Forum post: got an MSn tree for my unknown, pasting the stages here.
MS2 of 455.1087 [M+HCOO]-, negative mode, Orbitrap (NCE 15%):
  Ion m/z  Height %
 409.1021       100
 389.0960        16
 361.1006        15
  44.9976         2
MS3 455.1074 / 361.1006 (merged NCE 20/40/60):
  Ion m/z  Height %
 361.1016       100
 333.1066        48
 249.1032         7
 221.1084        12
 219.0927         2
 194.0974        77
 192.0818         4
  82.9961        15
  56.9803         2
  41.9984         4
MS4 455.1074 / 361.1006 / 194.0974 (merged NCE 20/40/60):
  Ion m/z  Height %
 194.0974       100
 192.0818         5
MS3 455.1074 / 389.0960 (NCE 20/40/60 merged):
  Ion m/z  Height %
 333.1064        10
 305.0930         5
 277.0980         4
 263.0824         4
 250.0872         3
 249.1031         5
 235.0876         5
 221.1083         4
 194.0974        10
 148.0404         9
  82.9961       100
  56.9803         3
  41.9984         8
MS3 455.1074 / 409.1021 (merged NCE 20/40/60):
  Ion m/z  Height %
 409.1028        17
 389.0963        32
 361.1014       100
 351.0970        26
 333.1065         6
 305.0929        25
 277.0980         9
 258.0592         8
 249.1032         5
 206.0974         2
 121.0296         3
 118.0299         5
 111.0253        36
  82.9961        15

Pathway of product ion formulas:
C23H20FN2O5S-, minus C2H3FO3 gives C21H17N2O2S-, minus C7H5NO2S gives C14H12N-
C23H20FN2O5S-, minus CH3FO2 gives C22H17N2O3S-
C23H20FN2O5S-, minus CH2O2 gives C22H18FN2O3S-
formula	C22H19FN2O3S
smiles	O=C(COc1ccccc1F)Nc1ccc2c(c1)CN(C(=O)c1cccs1)CC2
